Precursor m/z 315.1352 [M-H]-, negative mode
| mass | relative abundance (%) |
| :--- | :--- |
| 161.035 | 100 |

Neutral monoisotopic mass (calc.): 316.1423
Give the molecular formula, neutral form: C17H20N2O4
Structure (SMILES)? O=C(CCn1[nH]c(=O)c2ccccc2c1=O)OC1CCCCC1
Instrument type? Orbitrap ID-X
Energy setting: NCE 15/20/60 merged
